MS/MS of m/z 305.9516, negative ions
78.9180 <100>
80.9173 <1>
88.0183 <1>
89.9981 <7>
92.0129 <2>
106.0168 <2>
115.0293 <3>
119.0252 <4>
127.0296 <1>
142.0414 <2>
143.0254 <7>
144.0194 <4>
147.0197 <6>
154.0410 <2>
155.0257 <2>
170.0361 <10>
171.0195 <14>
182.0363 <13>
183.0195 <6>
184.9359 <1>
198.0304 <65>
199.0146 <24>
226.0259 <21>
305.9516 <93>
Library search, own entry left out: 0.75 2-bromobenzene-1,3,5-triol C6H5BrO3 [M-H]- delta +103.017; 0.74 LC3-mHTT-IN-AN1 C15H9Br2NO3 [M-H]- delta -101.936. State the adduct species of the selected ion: [M-H]-. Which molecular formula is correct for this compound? C11H6BrN3O3. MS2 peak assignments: 226.0259 C11H4N3O3-; 198.0304 C10H4N3O2-; 182.0363 C10H4N3O-; 147.0197 C7H3N2O2-; 78.9180 Br-. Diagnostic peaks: 78.9180 = bromide. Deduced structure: Oc1cncc(-c2nc(-c3ccc(Br)o3)no2)c1. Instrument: Bruker timsTOF Pro 2. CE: 20/40/60 eV combined. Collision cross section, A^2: 171.8.
